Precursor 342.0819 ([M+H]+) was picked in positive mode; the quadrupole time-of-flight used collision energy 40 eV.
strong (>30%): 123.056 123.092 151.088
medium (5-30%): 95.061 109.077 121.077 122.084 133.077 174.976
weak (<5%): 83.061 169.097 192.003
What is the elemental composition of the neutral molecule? C15H14ClF2N3O2
Give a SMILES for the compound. n1c(C)c[nH]c1C1(NC(=O)c2cc(F)c(F)cc2Cl)CCOC1
